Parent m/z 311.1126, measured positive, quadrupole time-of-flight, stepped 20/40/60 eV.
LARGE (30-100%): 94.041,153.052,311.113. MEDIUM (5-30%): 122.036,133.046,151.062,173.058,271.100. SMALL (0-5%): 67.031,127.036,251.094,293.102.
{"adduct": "[M+H]+", "neutral_mass": "310.1041", "formula": "C14H13F3N4O", "rdbe": "9", "smiles": "Nc1nccnc1C(=O)NCCc1ccc(C(F)(F)F)cc1", "name": "3-amino-N-{2-[4-(trifluoromethyl)phenyl]ethyl}pyrazine-2-carboxamide"}
